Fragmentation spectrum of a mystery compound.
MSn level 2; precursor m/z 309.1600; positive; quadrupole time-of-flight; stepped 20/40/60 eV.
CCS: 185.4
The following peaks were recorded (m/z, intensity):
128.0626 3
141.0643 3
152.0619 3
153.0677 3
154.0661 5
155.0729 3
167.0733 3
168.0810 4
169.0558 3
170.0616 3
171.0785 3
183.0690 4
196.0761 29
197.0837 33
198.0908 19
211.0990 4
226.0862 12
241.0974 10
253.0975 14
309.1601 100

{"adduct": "[M+H]+", "formula": "C19H20N2O2", "groups": "amide; benzene ring; pyridine", "smiles": "O=C(NCCC1CC1)c1cncc(-c2ccc3c(c2)CCO3)c1"}
